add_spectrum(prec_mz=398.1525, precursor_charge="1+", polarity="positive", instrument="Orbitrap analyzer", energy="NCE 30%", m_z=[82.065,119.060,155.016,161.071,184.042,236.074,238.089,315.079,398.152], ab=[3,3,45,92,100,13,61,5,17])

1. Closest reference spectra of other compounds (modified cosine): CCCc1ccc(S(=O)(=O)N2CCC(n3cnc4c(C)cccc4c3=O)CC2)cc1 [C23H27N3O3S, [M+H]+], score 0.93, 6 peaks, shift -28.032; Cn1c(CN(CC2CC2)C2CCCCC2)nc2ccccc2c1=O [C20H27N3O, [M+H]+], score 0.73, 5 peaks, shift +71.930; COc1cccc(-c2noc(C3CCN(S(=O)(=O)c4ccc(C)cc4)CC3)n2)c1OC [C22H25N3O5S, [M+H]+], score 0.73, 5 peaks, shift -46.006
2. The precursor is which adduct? [M+H]+
3. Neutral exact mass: 397.1460
4. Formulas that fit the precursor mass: C11H21F2N9O3S (-1.0 ppm), C21H23N3O3S (-2.0 ppm), C16H26F2NO6P (-3.4 ppm), C13H21F6N3O4 (+4.0 ppm), C18H24FN3O4S (-4.9 ppm); 61 CHNOPSFCl formulas within 5 ppm
5. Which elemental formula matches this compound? C21H23N3O3S
6. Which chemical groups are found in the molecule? sulfonamide, benzene ring, piperidine, pyrimidine
7. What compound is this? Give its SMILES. Cc1ccc(S(=O)(=O)N2CCC(n3cnc4ccc(C)cc4c3=O)CC2)cc1
8. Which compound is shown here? 6-METHYL-3-[1-(4-METHYLBENZENESULFONYL)PIPERIDIN-4-YL]-3,4-DIHYDROQUINAZOLIN-4-ONE
